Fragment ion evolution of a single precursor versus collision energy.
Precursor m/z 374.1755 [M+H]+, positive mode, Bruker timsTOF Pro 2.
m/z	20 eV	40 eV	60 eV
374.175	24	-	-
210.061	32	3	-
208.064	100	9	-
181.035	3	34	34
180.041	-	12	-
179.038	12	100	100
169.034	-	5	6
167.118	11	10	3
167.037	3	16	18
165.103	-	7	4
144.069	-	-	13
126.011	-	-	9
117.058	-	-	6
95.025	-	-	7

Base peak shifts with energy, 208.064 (C10H11ClN3+) first, then 179.038 (C9H8ClN2+) at the top of the ramp.
What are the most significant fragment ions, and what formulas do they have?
208.064 C10H11ClN3+, 179.038 C9H8ClN2+, 167.118 C9H15N2O+, 167.037 C8H8ClN2+, 144.069 C9H8N2+
Anyone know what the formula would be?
C19H24ClN5O
SMILES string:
CCn1nccc1C1OCCC1CNCc1nc2cc(Cl)ccc2n1C
